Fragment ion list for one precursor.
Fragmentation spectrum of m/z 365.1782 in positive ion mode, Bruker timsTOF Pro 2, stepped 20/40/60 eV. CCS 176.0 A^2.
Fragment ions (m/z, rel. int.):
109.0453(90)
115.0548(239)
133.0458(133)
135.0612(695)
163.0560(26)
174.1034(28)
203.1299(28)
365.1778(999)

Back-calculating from [M+H]+, 365.1782 - 1.0073 yields a neutral mass of 364.1709 Da.
Considering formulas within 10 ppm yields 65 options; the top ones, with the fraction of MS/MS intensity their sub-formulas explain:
C18H22F2N4O2 -0.4 ppm, 100%
C11H22F2N10S -2.3 ppm, 100%
C21H21FN4O +2.7 ppm, 100%
C20H25FO5 +6.4 ppm, 100%
Same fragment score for C21H21FN4O and C20H25FO5; reported formula C21H21FN4O (error +2.7 ppm, RDBE 13).
Fragment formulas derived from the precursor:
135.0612 C9H8F+, loss of C12H14N4O
133.0458 C9H6F+, loss of C12H16N4O
109.0453 C7H6F+, loss of C14H16N4O; fluorobenzyl
Each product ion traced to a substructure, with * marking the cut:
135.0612 *C1(c2cccc(F)c2)CC1
133.0458 *C1(c2cccc(F)c2)CC1
The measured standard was 1-[1-(3-fluorophenyl)cyclopropanecarbonyl]-3-{[1,2,4]triazolo[4,3-a]pyridin-3-yl}piperidine (C21H21FN4O), SMILES C1C(c2nnc3ccccn23)CCCN1C(=O)C1(c2cccc(F)c2)CC1.
